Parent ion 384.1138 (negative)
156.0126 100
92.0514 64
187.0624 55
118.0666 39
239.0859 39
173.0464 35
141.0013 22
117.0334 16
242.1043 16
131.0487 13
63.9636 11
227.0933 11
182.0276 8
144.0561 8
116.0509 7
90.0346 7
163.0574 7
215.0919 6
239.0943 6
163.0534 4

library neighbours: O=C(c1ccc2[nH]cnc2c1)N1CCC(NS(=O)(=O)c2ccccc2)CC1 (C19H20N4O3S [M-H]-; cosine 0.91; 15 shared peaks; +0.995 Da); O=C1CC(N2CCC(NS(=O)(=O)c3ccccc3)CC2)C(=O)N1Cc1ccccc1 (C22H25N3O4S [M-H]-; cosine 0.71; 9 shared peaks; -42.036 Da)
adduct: [M-H]-
candidate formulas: C18H19N5O3S (+0.6 ppm), C16H21F5NO2P (-5.0 ppm), C20H23Cl2F2N (+9.1 ppm); 123 CHNOPSFCl formulas within 10 ppm
formula: C18H19N5O3S
fragments: 239.0859 C11H15N2O2S-; 187.0624 C9H7N4O-; 173.0464 C8H5N4O-; 156.0126 C6H6NO2S-; 92.0514 C6H6N-
smiles: O=C(c1ccc2[nH]nnc2c1)N1CCC(NS(=O)(=O)c2ccccc2)CC1
name: N-[1-(1H-1,2,3-benzotriazole-5-carbonyl)piperidin-4-yl]benzenesulfonamide
instrument: Bruker timsTOF Pro 2
collision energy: 60 eV
ccs: 190.6
